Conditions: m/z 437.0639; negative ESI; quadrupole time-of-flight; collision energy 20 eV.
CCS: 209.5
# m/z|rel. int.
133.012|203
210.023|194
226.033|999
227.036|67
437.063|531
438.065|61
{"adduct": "[M-H]-", "candidate_formulas": "C22H18N2O4S2 (+0.9 ppm), C14H14N8O7S (+1.3 ppm), C12H16F5N4O6P (-3.6 ppm), C24H16F2O4S (-5.8 ppm), C14H25F2O7PS2 (-8.1 ppm); 349 CHNOPSFCl formulas within 10 ppm", "formula": "C22H18N2O4S2", "name": "2-(furan-2-yl)-N-(5-methanesulfonyl-2-methylphenyl)-4-phenyl-1,3-thiazole-5-carboxamide", "smiles": "Cc1ccc(S(C)(=O)=O)cc1NC(=O)c1sc(-c2ccco2)nc1-c1ccccc1"}
